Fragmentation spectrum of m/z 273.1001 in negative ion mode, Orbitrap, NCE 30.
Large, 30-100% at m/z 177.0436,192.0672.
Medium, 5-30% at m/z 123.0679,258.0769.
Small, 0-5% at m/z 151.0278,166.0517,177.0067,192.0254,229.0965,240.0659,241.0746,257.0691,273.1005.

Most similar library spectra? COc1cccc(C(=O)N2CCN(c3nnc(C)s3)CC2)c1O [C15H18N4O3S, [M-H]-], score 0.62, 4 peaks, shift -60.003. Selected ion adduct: [M-H]-. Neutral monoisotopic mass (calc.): 274.1066. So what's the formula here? C13H14N4O3. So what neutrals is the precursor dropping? CH3 (a methyl radical) to 258.0769. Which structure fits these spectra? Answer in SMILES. COc1ccc(O)c(C(=O)N2CCn3cnnc3C2)c1.
